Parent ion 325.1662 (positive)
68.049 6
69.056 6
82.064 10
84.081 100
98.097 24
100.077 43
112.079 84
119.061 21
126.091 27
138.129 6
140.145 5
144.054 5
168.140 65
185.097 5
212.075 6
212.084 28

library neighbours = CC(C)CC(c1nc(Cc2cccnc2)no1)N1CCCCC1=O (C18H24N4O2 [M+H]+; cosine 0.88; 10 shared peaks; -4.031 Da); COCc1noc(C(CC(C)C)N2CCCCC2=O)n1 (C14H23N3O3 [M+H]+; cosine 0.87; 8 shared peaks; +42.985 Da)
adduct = [M+H]+
candidate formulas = C18H20N4O2 (+0.9 ppm), C15H29FO2S2 (-1.2 ppm), C11H25FN6S2 (+7.1 ppm), C13H26FN2O4P (-7.7 ppm), C18H25FO2S (+9.2 ppm); 34 CHNOPSFCl formulas within 10 ppm
formula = C18H20N4O2
fragments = 212.084 C12H10N3O+; 126.091 C7H12NO+; 112.079 C6H10NO+; 100.077 C5H10NO+; 98.097 C6H12N+; 84.081 C5H10N+; 82.064 C5H8N+; 68.049 C4H6N+
smiles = O=C(NC1CC2CCC1O2)c1ccc(-c2nc(C3CC3)n[nH]2)cc1
instrument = Bruker timsTOF Pro 2
collision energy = 20/40/60 eV combined
ccs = 187.0
